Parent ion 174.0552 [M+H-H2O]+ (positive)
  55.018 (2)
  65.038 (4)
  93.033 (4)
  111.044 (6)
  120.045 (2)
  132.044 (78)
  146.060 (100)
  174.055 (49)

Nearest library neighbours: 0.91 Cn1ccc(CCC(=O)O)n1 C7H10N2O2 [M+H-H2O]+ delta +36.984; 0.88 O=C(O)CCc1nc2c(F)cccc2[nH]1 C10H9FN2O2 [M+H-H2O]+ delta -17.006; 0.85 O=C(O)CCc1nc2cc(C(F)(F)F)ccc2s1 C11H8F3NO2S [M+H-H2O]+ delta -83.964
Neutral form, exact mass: 191.0582
Which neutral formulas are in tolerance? C10H9NO3 (+1.3 ppm), C8H11F2NS (+2.4 ppm), C7H10FNO4 (-4.7 ppm)
Formula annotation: C10H9NO3
Fragment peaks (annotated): 146.060 C9H8NO+; 132.044 C8H6NO+
Proposed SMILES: O=C(O)CCc1nc2ccccc2o1
Instrument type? Orbitrap ID-X
Which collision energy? NCE 30%
